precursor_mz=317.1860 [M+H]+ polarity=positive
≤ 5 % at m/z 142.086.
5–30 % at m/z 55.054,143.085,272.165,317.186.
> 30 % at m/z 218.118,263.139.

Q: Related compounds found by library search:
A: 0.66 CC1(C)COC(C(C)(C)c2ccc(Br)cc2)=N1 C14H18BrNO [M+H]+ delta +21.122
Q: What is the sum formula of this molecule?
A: C18H24N2O3
Q: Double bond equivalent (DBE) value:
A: 8
Q: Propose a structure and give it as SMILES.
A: NC(=O)C1(c2ccccc2)CCN(C(=O)COCC2CC2)CC1
Q: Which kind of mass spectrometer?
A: Orbitrap ID-X
Q: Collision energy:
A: 20% (normalized)
